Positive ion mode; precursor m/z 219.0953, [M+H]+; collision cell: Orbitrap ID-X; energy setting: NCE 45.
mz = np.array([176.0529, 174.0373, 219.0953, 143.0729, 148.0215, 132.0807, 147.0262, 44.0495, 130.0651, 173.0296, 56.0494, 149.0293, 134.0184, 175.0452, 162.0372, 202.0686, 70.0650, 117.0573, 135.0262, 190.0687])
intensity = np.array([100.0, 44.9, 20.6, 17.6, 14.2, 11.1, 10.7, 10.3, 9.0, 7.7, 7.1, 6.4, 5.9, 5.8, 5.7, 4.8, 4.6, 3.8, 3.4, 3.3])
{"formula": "C12H14N2S", "smiles": "c1cc(N2CCNCC2)c2ccsc2c1", "name": "1-(Benzo[b]thiophen-4-yl)piperazine"}
